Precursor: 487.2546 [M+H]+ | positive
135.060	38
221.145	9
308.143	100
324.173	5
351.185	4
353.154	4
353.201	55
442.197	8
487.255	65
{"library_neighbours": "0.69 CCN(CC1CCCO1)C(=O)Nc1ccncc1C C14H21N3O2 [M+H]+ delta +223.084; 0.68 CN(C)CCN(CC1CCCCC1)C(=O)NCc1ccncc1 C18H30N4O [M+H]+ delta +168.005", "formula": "C26H35FN4O2S", "fragments": "442.197 C24H29FN3O2S+; 221.145 C13H18FN2+; 135.060 C9H8F+", "smiles": "CN(C)C1CN(C2CCc3cccc(F)c32)CC1c1ccc(N2CCN(S(C)(=O)=O)CC2)cc1", "instrument": "Orbitrap ID-X", "collision_energy": "NCE 20"}
